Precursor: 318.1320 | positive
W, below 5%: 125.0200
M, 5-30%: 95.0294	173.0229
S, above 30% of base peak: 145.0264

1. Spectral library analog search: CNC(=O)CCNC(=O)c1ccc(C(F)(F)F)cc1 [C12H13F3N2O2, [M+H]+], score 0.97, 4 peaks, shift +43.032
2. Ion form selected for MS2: [M+H]+
3. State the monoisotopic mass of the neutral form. 317.1239
4. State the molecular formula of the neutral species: C15H18F3NO3
5. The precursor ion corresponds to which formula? C15H19F3NO3+
6. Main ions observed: 145.0264 C7H4F3+
7. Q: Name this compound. ethyl 2-[N-(propan-2-yl)-1-[4-(trifluoromethyl)phenyl]formamido]acetate
8. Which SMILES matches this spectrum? CCOC(=O)CN(C(=O)c1ccc(C(F)(F)F)cc1)C(C)C
9. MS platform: Bruker timsTOF Pro 2
10. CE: 60 eV
11. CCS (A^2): 170.0
